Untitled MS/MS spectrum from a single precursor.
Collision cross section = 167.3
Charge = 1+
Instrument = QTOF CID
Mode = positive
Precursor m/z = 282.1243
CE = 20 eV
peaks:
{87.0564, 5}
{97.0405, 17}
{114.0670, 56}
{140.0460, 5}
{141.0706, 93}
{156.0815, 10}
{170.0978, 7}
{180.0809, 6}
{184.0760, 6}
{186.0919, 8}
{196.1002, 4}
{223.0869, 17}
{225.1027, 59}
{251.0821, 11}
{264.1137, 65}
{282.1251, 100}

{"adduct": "[M+H]+", "formula": "C16H15N3O2", "name": "N-methyl-2-{5-[(naphthalen-2-yl)methyl]-1,2,4-oxadiazol-3-yl}acetamide", "smiles": "c1(Cc2ccc3ccccc3c2)nc(CC(=O)NC)no1"}
